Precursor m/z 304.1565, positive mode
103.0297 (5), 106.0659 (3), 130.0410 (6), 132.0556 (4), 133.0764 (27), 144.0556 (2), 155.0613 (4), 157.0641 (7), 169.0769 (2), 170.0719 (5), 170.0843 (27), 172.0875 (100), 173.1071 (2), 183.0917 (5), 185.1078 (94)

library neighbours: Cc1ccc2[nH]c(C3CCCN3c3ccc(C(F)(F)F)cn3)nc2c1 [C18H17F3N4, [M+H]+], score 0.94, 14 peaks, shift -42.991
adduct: [M+H]+
candidate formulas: C15H26FNS2 (+0.5 ppm), C7H20ClF2N9 (-2.0 ppm), C18H17N5 (+2.7 ppm), C14H25NO4S (-4.0 ppm); 22 CHNOPSFCl formulas within 10 ppm
formula: C18H17N5
fragments: 185.1078 C12H13N2+, 172.0875 C10H10N3+, 170.0843 C11H10N2+, 157.0641 C9H7N3+, 133.0764 C8H9N2+
smiles: Cc1ccc2[nH]c(C3CCCN3c3ccc(C#N)cn3)nc2c1
instrument: Bruker timsTOF Pro 2
collision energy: 40 eV
ccs: 177.7
